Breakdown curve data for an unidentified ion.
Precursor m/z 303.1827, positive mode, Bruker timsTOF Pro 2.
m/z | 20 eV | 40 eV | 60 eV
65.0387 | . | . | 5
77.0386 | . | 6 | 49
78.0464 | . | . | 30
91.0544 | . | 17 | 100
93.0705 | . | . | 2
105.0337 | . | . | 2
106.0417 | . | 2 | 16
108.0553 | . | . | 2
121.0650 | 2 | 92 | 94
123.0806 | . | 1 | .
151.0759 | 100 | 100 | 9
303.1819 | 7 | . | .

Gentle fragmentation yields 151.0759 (C9H11O2+) as the main ion, while stronger fragmentation makes 91.0544 (C7H7+) the main ion.
{"adduct": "[M+H]+", "formula": "C16H22N4O2", "smiles": "COc1ccc(CNCc2nnc3n2CCCC3)c(OC)c1"}
